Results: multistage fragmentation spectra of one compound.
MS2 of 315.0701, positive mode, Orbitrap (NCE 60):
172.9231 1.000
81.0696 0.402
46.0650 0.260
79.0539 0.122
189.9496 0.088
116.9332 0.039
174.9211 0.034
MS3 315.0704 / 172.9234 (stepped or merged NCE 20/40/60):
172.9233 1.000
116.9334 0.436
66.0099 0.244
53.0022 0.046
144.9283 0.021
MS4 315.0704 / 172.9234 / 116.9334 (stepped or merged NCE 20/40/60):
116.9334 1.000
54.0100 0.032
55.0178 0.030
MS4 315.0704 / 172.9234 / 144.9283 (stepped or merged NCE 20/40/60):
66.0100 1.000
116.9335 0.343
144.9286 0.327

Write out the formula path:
C13H20BrN2O2+, minus C8H18N2 gives C5H2BrO2+, minus C2O2 gives C3H2Br+
C13H20BrN2O2+, minus C8H18N2 gives C5H2BrO2+, minus CO gives C4H2BrO+
ADDUCT: [M+H]+
FORMULA: C13H19BrN2O2
SMILES: CN(C)C1(CNC(=O)c2ccc(Br)o2)CCCC1
